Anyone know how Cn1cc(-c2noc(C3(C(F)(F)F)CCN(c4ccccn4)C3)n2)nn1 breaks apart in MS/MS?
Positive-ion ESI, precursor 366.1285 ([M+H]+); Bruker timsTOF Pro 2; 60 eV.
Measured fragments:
mz;I(rel);assignment
78.0343;100;C5H4N+
89.0201;87;C4H3F2+
107.0608;95;C6H7N2+
109.0265;99;C4H4F3+
117.0153;23;
119.0609;31;C7H7N2+
137.0215;90;
145.0760;21;C9H9N2+
146.0817;12;
148.0560;11;
155.0607;11;
175.0672;56;
193.0569;14;C10H7F2N2+
195.0733;50;C10H9F2N2+
215.0796;32;C10H10F3N2+
Collision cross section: 172.5
